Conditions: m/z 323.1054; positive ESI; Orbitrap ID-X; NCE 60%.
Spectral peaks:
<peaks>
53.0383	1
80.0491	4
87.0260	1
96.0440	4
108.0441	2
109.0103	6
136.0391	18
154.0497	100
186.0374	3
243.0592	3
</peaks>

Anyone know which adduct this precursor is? [M+H]+. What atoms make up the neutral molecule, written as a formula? C15H18N2O4S. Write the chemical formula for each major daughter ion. 243.0592 C13H11N2OS+, 136.0391 C7H6NO2+, 109.0103 C6H5S+, 96.0440 C5H6NO+, 80.0491 C5H6N+. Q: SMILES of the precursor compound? C(=O)(NCC(OCCO)c1cccs1)c1cccn(C)c1=O.
